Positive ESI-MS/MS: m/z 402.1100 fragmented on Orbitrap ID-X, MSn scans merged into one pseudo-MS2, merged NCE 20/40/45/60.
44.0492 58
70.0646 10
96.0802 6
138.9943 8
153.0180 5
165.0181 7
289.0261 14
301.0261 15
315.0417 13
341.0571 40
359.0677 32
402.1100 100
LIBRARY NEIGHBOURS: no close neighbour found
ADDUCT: [M+H]+
FORMULA: C21H20ClNO5
FRAGMENTS: 359.0677 C19H16ClO5+; 341.0571 C19H14ClO4+; 301.0261 C16H10ClO4+; 289.0261 C15H10ClO4+; 44.0492 C2H6N+
DIAGNOSTIC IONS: 153.0180 = flavonoid A-ring RDA ion (1,3A+), 70.0646 = pyrrolinium (proline/pyrrolidine immonium)
RDBE: 12
CLASS: Flavones
NAME: riviciclib
SMILES: CN1CCC(c2c(O)cc(O)c3c(=O)cc(-c4ccccc4Cl)oc23)C1CO
